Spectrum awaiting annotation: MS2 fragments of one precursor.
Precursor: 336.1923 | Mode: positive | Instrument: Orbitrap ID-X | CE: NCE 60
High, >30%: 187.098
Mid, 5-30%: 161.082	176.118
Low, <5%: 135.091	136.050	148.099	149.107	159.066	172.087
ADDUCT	[M+H]+
NEUTRAL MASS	335.1858
PRECURSOR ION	C18H22N7+
FRAGMENTS	187.098 C10H11N4+, 176.118 C10H14N3+, 161.082 C8H9N4+
FORMULA	C18H21N7
RDBE	12
GROUPS	aniline nitrogen; piperazine; pyrazole; pyrimidine
SMILES	Cc1nc(C2CC2)cc(N2CCN(c3nccn4nccc34)CC2)n1
NAME	4-cyclopropyl-2-methyl-6-(4-{pyrazolo[1,5-a]pyrazin-4-yl}piperazin-1-yl)pyrimidine
